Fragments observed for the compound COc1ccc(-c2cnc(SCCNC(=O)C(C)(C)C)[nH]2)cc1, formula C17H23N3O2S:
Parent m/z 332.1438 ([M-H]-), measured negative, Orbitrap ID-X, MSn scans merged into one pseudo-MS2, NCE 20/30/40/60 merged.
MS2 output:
over 30%: 57.975 118.029 190.020 [C9H6N2OS-] 205.043 [C10H9N2OS-]
5 to 30%: 135.998 189.012 [C9H5N2OS-] 317.119 [C16H19N3O2S-]
up to 5%: 162.001
